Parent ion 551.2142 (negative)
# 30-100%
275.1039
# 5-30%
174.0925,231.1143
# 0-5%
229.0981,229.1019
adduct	[2M-H]-
neutral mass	276.1110
formula	C14H16N2O4
fragments	275.1039 C14H15N2O4-; 231.1143 C13H15N2O2-; 174.0925 C11H12NO-
smiles	N1(C(=O)CC)CCc2cc(C(=O)NCC(=O)O)ccc21
instrument	Bruker timsTOF Pro 2
collision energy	stepped 20/40/60 eV
ccs	223.3
